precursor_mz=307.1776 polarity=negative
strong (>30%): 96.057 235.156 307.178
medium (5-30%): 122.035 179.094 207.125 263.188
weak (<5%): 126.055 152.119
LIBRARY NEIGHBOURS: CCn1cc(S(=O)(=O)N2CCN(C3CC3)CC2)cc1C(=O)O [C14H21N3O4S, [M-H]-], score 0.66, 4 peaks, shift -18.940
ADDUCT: [M-H]-
FORMULA: C15H24N4O3
FRAGMENTS: 263.188 C14H23N4O-; 235.156 C12H19N4O-; 207.125 C10H15N4O-; 179.094 C8H11N4O-; 96.057 C4H6N3-
SMILES: Cc1cc(NC(=O)CN2CCCC2C(=O)O)n(C(C)(C)C)n1
INSTRUMENT: Bruker timsTOF Pro 2
COLLISION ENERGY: stepped 20/40/60 eV
CCS: 178.2
